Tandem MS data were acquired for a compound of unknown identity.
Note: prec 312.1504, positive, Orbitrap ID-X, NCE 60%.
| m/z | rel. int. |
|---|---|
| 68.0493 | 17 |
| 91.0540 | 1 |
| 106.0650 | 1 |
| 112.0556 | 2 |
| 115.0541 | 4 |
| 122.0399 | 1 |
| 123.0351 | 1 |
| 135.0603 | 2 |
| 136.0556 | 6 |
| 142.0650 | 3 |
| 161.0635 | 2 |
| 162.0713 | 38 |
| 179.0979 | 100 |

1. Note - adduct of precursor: [M+H]+
2. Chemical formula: C18H18FN3O
3. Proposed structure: Cc1cccc(NC(=O)N(C2=NCCC2)c2cccc(F)c2)c1
